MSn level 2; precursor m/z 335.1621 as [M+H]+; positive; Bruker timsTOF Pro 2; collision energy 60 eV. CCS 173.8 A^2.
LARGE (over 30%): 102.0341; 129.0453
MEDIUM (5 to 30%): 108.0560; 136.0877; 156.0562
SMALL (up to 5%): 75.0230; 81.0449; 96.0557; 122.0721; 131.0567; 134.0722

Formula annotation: C18H18N6O
Best-matching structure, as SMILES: O=C(c1cnc2ccccc2n1)N1CCCN(c2cccnn2)CC1
